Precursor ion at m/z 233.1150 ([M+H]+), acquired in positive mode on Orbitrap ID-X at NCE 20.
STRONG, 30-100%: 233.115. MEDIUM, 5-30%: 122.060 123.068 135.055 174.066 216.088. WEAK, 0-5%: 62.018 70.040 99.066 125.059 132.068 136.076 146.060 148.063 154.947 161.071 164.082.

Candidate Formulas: C12H15F3O (+1.0 ppm), C10H12N6O (+2.0 ppm), C7H13FN6O2 (-2.9 ppm), C9H16F4O2 (-4.0 ppm), C10H20N2S2 (+4.0 ppm)
Formula: C10H12N6O
Precursor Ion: C10H13N6O+
Neutral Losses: H3N (ammonia) to 216.088
Groups: methoxy, benzene ring, pyrazole
Smiles: COc1ccc(N=Nc2c(N)n[nH]c2N)cc1
